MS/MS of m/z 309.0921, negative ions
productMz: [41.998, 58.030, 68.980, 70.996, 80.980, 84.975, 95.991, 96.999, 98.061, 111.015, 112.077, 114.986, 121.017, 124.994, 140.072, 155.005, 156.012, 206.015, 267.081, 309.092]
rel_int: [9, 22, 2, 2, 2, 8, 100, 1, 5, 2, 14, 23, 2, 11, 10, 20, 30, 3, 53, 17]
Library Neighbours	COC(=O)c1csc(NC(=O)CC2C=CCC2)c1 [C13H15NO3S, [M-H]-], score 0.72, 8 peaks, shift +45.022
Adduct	[M-H]-
Formula	C14H18N2O4S
Precursor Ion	C14H17N2O4S-
Fragments	267.081 C12H15N2O3S-, 156.012 C6H6NO2S-, 155.005 C6H5NO2S-, 140.072 C7H10NO2-, 124.994 C5H3NOS-, 112.077 C6H10NO-, 95.991 C4H2NS-, 58.030 C2H4NO-
Neutral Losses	C2H2O (ketene) to 267.081
Diagnostic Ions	41.998 = cyanate
Smiles	COC(=O)c1csc(NC(=O)C2(C)CCN(C(C)=O)C2)c1
Instrument	Orbitrap ID-X, MSn scans merged into one pseudo-MS2
Collision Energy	NCE 20/40/45/60 merged
